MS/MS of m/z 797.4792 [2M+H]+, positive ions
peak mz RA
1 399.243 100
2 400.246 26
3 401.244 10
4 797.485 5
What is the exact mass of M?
398.2352
Molecular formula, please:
C19H34N4O3S
Which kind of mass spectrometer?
Bruker timsTOF Pro 2
Which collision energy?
20 eV
Collision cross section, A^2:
263.8
